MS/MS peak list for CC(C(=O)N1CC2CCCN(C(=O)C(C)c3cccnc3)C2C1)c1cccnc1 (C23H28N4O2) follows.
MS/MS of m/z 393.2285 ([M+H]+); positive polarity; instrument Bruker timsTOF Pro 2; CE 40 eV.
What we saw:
strong (>30%): 260.176 [C15H22N3O+] 106.065 [C7H8N+] 127.124 [C7H15N2+]
medium (5-30%): 393.229 [C23H29N4O2+] 134.060 [C8H8NO+] 110.097 [C7H12N+]
weak (<5%): 108.081 [C7H10N+] 125.109 [C7H13N2+] 258.160 [C15H20N3O+]
